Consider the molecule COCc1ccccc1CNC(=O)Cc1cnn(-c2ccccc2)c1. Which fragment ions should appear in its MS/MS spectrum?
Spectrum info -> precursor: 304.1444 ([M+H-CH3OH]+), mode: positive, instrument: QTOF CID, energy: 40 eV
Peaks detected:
77.038 (6%)[C6H5+] 91.055 (9%)[C7H7+] 93.070 (20%)[C7H9+] 117.058 (6%)[C8H7N+] 118.065 (6%)[C8H8N+] 120.081 (85%)[C8H10N+] 128.050 (12%)[C9H6N+] 130.066 (14%)[C9H8N+] 157.077 (100%)[C10H9N2+] 245.107 (7%)
